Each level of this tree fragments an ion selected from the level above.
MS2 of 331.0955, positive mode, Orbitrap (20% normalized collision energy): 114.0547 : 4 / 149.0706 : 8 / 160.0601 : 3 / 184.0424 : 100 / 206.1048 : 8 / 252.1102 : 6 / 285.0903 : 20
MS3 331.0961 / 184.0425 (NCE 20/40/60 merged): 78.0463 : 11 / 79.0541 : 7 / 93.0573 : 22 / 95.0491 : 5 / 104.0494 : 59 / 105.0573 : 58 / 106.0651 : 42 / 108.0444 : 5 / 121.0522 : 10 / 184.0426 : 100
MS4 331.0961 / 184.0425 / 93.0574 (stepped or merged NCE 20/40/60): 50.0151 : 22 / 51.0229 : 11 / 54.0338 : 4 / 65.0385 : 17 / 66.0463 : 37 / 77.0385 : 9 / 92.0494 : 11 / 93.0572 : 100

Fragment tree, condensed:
C13H19N2O6S+, minus C5H9NO4 gives C8H10NO2S+, minus C2H3O2S gives C6H7N+
Adduct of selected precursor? [M+H]+
Composition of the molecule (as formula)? C13H18N2O6S
Enter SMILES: c1ccc(NS(C)(=O)=O)c(CNC(=O)C(C)(OC)C(=O)O)c1
